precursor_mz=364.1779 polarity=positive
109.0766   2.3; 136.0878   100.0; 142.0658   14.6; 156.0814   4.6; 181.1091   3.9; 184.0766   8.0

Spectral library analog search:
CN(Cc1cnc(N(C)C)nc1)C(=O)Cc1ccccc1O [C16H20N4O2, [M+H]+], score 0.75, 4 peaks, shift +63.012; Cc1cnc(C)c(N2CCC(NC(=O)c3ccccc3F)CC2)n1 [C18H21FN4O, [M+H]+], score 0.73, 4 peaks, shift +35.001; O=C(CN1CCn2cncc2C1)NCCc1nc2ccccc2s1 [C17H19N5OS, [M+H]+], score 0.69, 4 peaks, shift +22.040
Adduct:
[M+H]+
Possible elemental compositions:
C20H21N5O2 (+3.0 ppm), C15H27FN3O4P (-4.7 ppm), C19H25NO6 (+6.7 ppm), C13H26FN7S2 (+8.6 ppm); 54 CHNOPSFCl formulas within 10 ppm
Formula:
C20H21N5O2
Structure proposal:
Cn1ncc2c1CCN(C(=O)CCc1cncc3ccccc13)C2C(N)=O
MS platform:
Bruker timsTOF Pro 2
Energy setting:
40 eV
CCS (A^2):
186.7
